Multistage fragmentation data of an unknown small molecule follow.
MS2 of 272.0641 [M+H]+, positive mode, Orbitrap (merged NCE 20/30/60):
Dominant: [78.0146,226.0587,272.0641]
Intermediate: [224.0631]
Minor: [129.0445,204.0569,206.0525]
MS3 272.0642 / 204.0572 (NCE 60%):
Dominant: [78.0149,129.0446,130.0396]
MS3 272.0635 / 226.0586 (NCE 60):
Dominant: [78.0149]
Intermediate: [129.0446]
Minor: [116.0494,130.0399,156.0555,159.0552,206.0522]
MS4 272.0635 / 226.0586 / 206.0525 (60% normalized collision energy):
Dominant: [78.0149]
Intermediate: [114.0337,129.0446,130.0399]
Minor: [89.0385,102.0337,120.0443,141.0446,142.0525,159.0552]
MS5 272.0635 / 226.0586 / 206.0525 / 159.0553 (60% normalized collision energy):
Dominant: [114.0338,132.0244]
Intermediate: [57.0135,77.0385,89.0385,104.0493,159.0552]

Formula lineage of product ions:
C11H9F3N3O2+, minus CH2F2O gives C10H7FN3O+
C11H9F3N3O2+, minus CH2O2 gives C10H7F3N3+, minus FH gives C10H6F2N3+
{"formula": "C11H8F3N3O2", "smiles": "O=C(O)CNc1nc(C(F)(F)F)nc2ccccc12"}
